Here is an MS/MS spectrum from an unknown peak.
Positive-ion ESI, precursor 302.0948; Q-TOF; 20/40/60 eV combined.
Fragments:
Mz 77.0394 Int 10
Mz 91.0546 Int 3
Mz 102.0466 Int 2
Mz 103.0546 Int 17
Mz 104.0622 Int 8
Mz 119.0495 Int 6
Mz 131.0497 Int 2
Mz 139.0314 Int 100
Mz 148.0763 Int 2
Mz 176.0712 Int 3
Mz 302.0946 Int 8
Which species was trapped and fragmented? [M+H]+
Based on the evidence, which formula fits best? C17H16ClNO2
SMILES: Cc1ccc(Cl)cc1CNC(=O)C1COc2ccccc21
Any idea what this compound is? N-[(5-chloro-2-methylphenyl)methyl]-2,3-dihydro-1-benzofuran-3-carboxamide
